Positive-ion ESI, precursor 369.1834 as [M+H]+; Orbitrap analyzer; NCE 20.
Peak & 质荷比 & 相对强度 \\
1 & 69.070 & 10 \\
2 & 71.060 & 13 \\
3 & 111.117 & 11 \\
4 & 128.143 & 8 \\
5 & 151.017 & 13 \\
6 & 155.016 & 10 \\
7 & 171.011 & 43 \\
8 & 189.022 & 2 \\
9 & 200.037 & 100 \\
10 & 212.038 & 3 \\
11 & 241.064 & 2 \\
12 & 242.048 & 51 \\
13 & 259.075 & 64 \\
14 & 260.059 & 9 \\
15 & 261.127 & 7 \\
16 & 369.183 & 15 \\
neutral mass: 368.1770
formula: C18H28N2O4S
smiles: C1CCCCCCC1NC(=O)CCNS(=O)(=O)c1ccc(OC)cc1
